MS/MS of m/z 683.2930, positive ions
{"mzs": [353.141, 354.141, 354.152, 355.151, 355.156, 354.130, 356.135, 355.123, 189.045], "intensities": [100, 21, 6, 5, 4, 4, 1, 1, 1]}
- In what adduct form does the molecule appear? [2M+Na]+
- Exact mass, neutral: 330.1514
- What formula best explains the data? C17H22N4OS
- MS2 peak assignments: 353.141 C17H22N4NaOS+
- Report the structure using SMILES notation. O=C(CSc1nnc[nH]1)NC1CCCCC1Cc1ccccc1
- Name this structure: N-(2-benzylcyclohexyl)-2-(4H-1,2,4-triazol-3-ylsulfanyl)acetamide
- Instrument: Bruker timsTOF Pro 2
- Which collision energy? 60 eV
- Collision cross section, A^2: 254.1
